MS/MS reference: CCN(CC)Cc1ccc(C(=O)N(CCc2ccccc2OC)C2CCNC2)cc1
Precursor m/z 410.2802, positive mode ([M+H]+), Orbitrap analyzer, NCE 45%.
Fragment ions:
[85.0883,4] [C5H11N+] | [91.0539,10] [C7H7+] | [105.0332,38] [C7H5O+] | [105.0696,5] [C8H9+] | [117.0695,3] [C9H9+] | [118.0649,12] [C8H8N+] | [119.0490,5] [C8H7O+] | [129.0696,2] [C10H9+] | [135.0802,32] [C9H11O+] | [146.0963,12] [C10H12N+] | [162.0913,3] [C10H12NO+] | [162.1275,4] [C11H16N+] | [172.1121,4] [C12H14N+] | [190.1227,100] [C12H16NO+] | [219.1493,3] [C13H19N2O+]
